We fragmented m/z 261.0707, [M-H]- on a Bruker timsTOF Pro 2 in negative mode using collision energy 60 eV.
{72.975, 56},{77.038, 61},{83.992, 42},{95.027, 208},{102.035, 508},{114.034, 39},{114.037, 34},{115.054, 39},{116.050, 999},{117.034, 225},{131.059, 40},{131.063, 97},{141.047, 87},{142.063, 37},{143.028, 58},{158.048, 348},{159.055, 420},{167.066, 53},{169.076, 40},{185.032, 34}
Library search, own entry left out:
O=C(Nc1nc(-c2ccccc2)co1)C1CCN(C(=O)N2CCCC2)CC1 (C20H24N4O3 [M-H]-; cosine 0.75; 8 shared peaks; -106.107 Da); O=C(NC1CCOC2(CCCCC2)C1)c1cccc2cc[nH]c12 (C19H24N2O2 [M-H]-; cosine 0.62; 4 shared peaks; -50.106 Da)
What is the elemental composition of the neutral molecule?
C13H14N2O2S
Assign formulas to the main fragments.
159.055 C9H7N2O-, 158.048 C9H6N2O-, 141.047 C9H5N2-, 116.050 C8H6N-, 77.038 C6H5-
Groups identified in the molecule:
amide; thioether; benzene ring
State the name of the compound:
3-(methylsulfanyl)-N-(4-phenyl-1,3-oxazol-2-yl)propanamide
Assigned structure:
CSCCC(=O)Nc1nc(-c2ccccc2)co1
